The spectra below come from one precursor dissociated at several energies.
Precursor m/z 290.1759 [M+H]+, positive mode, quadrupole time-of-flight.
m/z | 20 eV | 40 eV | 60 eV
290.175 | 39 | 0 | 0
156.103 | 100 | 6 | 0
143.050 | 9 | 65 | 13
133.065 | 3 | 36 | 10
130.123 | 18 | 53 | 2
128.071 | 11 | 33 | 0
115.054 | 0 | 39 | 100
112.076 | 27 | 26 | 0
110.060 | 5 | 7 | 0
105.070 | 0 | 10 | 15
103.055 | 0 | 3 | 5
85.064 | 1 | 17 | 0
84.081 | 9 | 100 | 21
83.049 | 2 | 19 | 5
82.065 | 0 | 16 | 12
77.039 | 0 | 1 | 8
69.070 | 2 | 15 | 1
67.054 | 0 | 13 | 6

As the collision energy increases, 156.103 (C8H14NO2+) gives way to 115.054 (C9H7+) as the dominant ion.
fragments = 156.103 C8H14NO2+; 143.050 C10H7O+; 133.065 C9H9O+; 130.123 C7H16NO+; 128.071 C6H10NO2+; 115.054 C9H7+; 112.076 C6H10NO+; 105.070 C8H9+
formula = C17H23NO3
smiles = CCOCC1CCN(C(=O)C2(O)Cc3ccccc3C2)C1
name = 2-[3-(ethoxymethyl)pyrrolidine-1-carbonyl]-2,3-dihydro-1H-inden-2-ol
